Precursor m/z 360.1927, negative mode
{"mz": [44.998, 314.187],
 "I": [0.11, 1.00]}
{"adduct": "[M+HCOO]-", "neutral_mass": "315.1947", "formula": "C18H25N3O2", "smiles": "Cc1ccc(NC(=O)NC2CCCCC2)cc1NC(=O)C1CC1", "name": "N-(5-{[(cyclohexylamino)carbonyl]amino}-2-methylphenyl)cyclopropanecarboxamide", "instrument": "Orbitrap ID-X", "collision_energy": "NCE 15%"}
